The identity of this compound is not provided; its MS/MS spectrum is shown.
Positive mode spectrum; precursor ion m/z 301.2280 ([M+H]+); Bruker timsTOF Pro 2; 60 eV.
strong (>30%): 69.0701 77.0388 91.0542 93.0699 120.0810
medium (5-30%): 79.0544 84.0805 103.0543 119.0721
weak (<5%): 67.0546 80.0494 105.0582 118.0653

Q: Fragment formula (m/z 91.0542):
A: C7H7+
Q: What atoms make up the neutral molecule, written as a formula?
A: C19H28N2O
Q: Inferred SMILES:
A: O=C(NCc1ccc(CN2CCCCC2)cc1)C1CCCC1
